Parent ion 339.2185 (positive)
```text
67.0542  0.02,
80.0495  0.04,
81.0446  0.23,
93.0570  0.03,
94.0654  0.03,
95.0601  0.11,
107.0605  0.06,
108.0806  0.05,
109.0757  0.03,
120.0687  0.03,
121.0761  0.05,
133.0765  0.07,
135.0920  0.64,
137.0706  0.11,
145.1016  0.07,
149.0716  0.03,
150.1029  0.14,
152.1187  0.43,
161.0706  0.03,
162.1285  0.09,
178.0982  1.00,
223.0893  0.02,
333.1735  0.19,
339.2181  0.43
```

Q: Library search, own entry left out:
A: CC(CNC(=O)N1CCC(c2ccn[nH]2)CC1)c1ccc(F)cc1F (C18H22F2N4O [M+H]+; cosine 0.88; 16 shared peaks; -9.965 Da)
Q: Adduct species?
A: [M+H]+
Q: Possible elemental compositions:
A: C20H26N4O (+1.7 ppm), C10H27FN10S (-3.7 ppm), C15H26F4N4 (+5.5 ppm), C16H32ClFN2O2 (-7.1 ppm), C14H31ClN4O3 (+8.1 ppm); 25 CHNOPSFCl formulas within 10 ppm
Q: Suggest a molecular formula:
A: C20H26N4O
Q: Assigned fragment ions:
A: 178.0982 C9H12N3O+; 162.1285 C11H16N+; 152.1187 C8H14N3+; 150.1029 C8H12N3+; 137.0706 C7H9N2O+; 135.0920 C8H11N2+; 95.0601 C5H7N2+; 81.0446 C4H5N2+
Q: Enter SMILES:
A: CC1(CNC(=O)N2CCC(c3ccn[nH]3)CC2)Cc2ccccc2C1
Q: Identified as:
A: N-[(2-methyl-2,3-dihydro-1H-inden-2-yl)methyl]-4-(1H-pyrazol-5-yl)piperidine-1-carboxamide
Q: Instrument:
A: Bruker timsTOF Pro 2
Q: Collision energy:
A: 20/40/60 eV combined
Q: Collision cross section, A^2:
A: 178.1
